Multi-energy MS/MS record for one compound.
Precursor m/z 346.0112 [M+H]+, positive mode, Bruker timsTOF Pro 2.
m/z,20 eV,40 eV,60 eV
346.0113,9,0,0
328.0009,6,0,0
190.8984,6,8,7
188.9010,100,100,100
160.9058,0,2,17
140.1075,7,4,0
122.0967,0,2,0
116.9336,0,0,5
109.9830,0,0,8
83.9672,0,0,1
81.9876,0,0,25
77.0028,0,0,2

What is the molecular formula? C13H16BrNO3S
Tentative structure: c1(Br)ccsc1C(=O)N1CCCCC1CCC(=O)O
